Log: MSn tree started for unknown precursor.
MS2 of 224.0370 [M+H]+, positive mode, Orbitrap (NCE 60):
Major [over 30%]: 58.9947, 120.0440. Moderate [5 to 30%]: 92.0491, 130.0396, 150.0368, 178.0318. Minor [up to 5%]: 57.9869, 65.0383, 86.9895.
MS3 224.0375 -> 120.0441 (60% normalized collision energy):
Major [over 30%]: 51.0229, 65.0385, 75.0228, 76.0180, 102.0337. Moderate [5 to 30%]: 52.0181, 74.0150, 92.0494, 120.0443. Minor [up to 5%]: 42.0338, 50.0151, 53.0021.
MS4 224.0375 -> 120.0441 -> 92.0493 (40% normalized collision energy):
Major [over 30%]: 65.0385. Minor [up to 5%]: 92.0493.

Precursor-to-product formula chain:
C10H10NO3S+ -(C3H4O2S)-> C7H6NO+ -(CO)-> C6H6N+
Question: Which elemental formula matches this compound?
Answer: C10H9NO3S
Question: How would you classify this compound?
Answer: Organic acids and derivatives > Carboxylic acids and derivatives
Question: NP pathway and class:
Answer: Alkaloids > Serine alkaloids
Question: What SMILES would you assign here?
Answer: O=C(O)C1CSC(c2ccccc2O)=N1
Question: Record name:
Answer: Dihydroaeruginoic acid
Question: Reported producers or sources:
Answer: Zymoseptoria tritici, Septoria tritici
